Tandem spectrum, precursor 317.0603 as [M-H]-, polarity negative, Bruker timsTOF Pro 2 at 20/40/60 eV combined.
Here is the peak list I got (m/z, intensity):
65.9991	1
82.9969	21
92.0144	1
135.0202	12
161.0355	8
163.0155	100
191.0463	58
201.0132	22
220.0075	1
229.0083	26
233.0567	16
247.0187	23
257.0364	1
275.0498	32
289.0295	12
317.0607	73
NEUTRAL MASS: 318.0674
FORMULA: C15H14N2O4S
FRAGMENTS: 275.0498 C13H11N2O3S-, 229.0083 C11H5N2O2S-, 191.0463 C9H7N2O3-
NEUTRAL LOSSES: C2H2O (ketene) to 275.0498
SMILES: CC(=O)Nc1cc2c(cc1NC(=O)c1cccs1)OCCO2
